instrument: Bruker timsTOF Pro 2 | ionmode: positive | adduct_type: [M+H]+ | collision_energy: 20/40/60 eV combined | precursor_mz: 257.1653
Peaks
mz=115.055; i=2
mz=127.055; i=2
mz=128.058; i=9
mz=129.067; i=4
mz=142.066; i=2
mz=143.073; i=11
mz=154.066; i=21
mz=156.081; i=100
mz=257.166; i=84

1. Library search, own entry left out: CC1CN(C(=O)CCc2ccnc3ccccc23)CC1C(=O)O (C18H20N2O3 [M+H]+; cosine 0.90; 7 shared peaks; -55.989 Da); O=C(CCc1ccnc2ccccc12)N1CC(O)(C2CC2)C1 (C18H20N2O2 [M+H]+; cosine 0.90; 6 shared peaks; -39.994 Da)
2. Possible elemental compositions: C8H22ClFN6 (+0.7 ppm), C16H20N2O (+1.8 ppm), C13H21FN2O2 (-2.7 ppm); 10 CHNOPSFCl formulas within 10 ppm
3. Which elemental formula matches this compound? C16H20N2O
4. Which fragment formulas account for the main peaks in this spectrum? 156.081 C11H10N+, 154.066 C11H8N+, 143.073 C10H9N+
5. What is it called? N-(butan-2-yl)-3-(quinolin-4-yl)propanamide
6. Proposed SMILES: CCC(C)NC(=O)CCc1ccnc2ccccc12
